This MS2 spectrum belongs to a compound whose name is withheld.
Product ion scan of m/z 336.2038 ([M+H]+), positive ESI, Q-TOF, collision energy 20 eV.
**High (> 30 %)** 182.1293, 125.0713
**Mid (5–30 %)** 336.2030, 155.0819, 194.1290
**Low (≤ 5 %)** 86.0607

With [M+H]+ as the ion type, we get M = 336.2038 - 1.0073 = 335.1965.
Candidates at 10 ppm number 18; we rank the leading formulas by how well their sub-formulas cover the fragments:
C16H25N5O3 +2.3 ppm, 100%
C10H26N9O2P +5.4 ppm, 100%
C11H23F2N9O -8.5 ppm, 100%
Equal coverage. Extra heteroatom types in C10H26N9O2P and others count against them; C16H25N5O3 stands (+2.3 ppm, RDBE 7).
Sub-formulas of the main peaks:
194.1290 C10H16N3O+, loss of C6H10N2O2
182.1293 C9H16N3O+, loss of C7H10N2O2
155.0819 C7H11N2O2+, loss of C9H15N3O
125.0713 C6H9N2O+, loss of C10H17N3O2
86.0607 C4H8NO+, loss of C12H18N4O2
Observed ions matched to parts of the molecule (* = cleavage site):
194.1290 *CC1OCCN(C)C1c1ccnn1C
182.1293 *C1OCCN(C)C1c1ccnn1C
155.0819 *CNCc1cc(COC)on1
125.0713 *CNCc1cc(C*)on1
Final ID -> COCc1cc(CNCC2OCCN(C)C2c2ccnn2C)no1 | C16H25N5O3
